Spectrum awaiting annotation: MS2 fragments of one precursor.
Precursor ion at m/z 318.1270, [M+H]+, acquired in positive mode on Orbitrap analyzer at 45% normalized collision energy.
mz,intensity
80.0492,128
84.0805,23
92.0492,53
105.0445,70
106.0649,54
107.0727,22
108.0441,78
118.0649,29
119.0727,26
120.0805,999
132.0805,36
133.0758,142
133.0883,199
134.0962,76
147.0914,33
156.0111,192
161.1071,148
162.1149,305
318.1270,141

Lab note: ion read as [M+H]+, so M = 318.1270 - 1.0073 = 317.1197 Da.
Within 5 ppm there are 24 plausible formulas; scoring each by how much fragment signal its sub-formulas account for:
C16H19N3O2S -0.2 ppm, 100%
C14H13F2N7 -1.0 ppm, 97%
C13H20FN3O3S -3.8 ppm, 100%
C11H14F3N7O -4.6 ppm, 100%
Fragment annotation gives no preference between C16H19N3O2S and C11H14F3N7O; C16H19N3O2S is the formula (-0.2 ppm, RDBE 9).
Peak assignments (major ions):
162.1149 C10H14N2+, loss of C6H6NO2S
161.1071 C10H13N2+, loss of C6H7NO2S
156.0111 C6H6NO2S+, loss of C10H14N2
133.0883 C9H11N+, loss of C7H9N2O2S
133.0758 C8H9N2+, loss of C8H11NO2S
120.0805 C8H10N+, loss of C8H10N2O2S
80.0492 C5H6N+, loss of C11H14N2O2S
Matched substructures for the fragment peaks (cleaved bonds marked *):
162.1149 *N1CCCCC1c1cccnc1
161.1071 *N1CCCCC1c1cccnc1
156.0111 *S(=O)(=O)c1ccc(N)cc1
133.0883 *CCCC(*)c1cccnc1
All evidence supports C16H19N3O2S with the connectivity Nc1ccc(S(=O)(=O)N2CCCCC2c2cccnc2)cc1.
Remember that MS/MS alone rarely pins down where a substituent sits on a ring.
